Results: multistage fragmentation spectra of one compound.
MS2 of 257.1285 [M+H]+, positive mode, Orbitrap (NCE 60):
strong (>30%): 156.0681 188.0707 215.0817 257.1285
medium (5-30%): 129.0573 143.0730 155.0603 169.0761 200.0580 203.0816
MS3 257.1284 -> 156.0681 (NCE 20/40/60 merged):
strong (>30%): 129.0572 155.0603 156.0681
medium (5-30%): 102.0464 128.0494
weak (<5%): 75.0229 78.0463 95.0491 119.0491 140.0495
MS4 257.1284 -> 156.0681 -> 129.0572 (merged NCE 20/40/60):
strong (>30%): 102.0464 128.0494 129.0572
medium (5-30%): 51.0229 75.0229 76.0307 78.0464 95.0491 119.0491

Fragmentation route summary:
C15H17N2O2+ -(C5H9O2)-> C10H8N2+ -(CHN)-> C9H7N+
FORMULA: C15H16N2O2
SMILES: C1CCN(c2ccnc3ccc(C(=O)OC)cc23)C1
